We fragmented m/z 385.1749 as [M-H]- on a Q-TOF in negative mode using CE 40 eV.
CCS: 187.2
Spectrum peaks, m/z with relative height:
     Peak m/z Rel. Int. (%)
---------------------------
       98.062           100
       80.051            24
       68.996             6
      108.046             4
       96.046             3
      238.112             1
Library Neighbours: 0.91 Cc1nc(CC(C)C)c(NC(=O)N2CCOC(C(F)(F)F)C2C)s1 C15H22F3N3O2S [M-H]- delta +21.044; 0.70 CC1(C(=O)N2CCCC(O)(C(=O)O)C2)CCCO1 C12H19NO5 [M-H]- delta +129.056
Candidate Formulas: C19H25F3N2O3 (+1.2 ppm), C17H36ClO3PS (+2.7 ppm), C12H31ClN8S2 (+5.2 ppm), C19H31O6P (-9.4 ppm); 87 CHNOPSFCl formulas within 10 ppm
Formula: C19H25F3N2O3
Rdbe: 7
Smiles: CC1C(C(F)(F)F)OCCN1C(=O)NCC1(c2ccccc2)CCOCC1
Name: 3-methyl-N-[(4-phenyloxan-4-yl)methyl]-2-(trifluoromethyl)morpholine-4-carboxamide
